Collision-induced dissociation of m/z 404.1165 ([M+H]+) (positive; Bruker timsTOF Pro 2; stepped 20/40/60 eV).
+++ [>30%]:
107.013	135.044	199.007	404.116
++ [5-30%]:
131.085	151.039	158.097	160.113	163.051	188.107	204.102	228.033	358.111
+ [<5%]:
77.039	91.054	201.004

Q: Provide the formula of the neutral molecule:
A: C20H21NO6S
Q: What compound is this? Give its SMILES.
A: O=C(O)C1(c2ccccc2)CCN(S(=O)(=O)c2ccc3c(c2)OCCO3)CC1
